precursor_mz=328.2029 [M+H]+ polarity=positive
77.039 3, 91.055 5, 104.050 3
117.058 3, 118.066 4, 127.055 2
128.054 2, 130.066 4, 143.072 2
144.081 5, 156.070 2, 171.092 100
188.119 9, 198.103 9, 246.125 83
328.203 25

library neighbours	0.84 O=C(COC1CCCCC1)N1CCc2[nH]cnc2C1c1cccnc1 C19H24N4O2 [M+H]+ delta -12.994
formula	C19H25N3O2
smiles	O=C(COC1CCCCC1)NCCc1ccn(-c2ccccc2)n1
instrument	Bruker timsTOF Pro 2
collision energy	stepped 20/40/60 eV
ccs	188.9
